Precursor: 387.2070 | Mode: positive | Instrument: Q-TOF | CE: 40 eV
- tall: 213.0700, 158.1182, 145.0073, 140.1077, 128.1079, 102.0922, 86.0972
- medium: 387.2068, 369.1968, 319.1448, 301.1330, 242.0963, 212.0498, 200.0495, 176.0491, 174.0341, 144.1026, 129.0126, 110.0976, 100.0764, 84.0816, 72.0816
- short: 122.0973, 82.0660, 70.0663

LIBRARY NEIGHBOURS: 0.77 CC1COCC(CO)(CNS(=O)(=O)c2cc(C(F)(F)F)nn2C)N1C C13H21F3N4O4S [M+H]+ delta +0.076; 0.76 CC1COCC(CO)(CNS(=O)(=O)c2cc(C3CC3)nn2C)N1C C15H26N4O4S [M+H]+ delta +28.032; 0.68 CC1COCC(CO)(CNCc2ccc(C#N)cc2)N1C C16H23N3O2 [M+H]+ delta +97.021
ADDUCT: [M+H]+
FORMULA: C17H30N4O4S
FRAGMENTS: 158.1182 C8H16NO2+; 145.0073 C4H5N2O2S+; 140.1077 C8H14NO+; 128.1079 C7H14NO+; 86.0972 C5H12N+
SMILES: Cc1cc(S(=O)(=O)NCC2(CO)COCC(C)N2C)n(C2CCCC2)n1
